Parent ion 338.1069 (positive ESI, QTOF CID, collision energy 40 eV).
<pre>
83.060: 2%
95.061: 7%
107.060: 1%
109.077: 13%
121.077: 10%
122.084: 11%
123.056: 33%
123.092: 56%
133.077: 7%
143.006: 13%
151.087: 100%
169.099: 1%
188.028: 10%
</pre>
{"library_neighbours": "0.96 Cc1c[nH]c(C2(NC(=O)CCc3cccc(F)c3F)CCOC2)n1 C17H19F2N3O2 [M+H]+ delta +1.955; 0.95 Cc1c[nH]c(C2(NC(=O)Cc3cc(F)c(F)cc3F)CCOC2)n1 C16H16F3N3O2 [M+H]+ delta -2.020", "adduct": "[M+H]+", "formula": "C16H17ClFN3O2", "precursor_ion": "C16H18ClFN3O2+", "smiles": "C(C(=O)NC1(c2nc(C)c[nH]2)CCOC1)c1cccc(Cl)c1F"}
